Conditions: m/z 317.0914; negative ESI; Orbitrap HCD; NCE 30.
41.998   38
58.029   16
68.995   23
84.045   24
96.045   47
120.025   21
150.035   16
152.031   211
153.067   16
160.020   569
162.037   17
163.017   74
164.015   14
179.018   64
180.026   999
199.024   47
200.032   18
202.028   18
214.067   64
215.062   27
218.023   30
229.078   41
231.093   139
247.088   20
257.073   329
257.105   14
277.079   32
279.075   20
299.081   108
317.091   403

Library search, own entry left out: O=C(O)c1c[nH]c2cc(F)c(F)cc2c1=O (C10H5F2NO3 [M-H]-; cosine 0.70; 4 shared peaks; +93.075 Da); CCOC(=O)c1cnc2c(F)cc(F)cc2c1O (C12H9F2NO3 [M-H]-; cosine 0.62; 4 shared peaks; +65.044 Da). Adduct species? [M-H]-. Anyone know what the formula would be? C14H14F4N2O2. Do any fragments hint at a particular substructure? 41.998 = cyanate. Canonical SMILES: N1C(=O)CCCC1C(=O)NCc1ccc(F)cc1C(F)(F)F.
